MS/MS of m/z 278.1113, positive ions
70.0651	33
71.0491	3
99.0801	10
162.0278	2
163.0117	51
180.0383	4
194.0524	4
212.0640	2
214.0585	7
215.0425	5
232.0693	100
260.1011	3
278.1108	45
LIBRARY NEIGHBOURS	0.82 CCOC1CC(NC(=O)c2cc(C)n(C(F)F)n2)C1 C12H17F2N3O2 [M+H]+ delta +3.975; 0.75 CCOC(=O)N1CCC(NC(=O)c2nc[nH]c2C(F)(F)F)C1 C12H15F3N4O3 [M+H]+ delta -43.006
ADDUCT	[M+H]+
CANDIDATE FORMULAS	C11H14F3N3O2 (+0.8 ppm), C6H17F2N5O3S (+7.2 ppm), C11H17F2N3OS (-7.3 ppm), C13H15N3O4 (-8.1 ppm); 22 CHNOPSFCl formulas within 10 ppm
FORMULA	C11H14F3N3O2
PRECURSOR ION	C11H15F3N3O2+
FRAGMENTS	232.0693 C9H9F3N3O+, 214.0585 C9H7F3N3+, 163.0117 C5H2F3N2O+, 99.0801 C6H11O+, 70.0651 C4H8N+
GROUPS	amide; imidazole; trifluoromethyl
SMILES	N(C(=O)c1nc[nH]c1C(F)(F)F)C1CC(OCC)C1
NAME	N-[(1s,3s)-3-ethoxycyclobutyl]-5-(trifluoromethyl)-1H-imidazole-4-carboxamide
INSTRUMENT	Bruker timsTOF Pro 2
COLLISION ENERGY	20 eV
CCS	153.2
